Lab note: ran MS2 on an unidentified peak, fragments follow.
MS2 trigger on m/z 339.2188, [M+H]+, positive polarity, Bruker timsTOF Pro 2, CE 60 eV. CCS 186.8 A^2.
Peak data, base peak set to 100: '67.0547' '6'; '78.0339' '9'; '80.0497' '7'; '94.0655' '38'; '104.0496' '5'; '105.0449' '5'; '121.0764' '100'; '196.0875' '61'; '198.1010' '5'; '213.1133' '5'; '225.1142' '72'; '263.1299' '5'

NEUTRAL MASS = 338.2107
PRECURSOR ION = C20H27N4O+
FRAGMENTS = 263.1299 C16H15N4+, 225.1142 C13H13N4+, 196.0875 C12H10N3+, 121.0764 C7H9N2+, 94.0655 C6H8N+, 80.0497 C5H6N+, 78.0339 C5H4N+, 67.0547 C5H7+
FORMULA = C20H26N4O
RDBE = 10
GROUPS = alcohol, aniline nitrogen, pyridine, piperidine, pyrimidine
SMILES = CCCC1(O)CCN(c2nc(-c3ccccn3)nc3c2CCC3)CC1
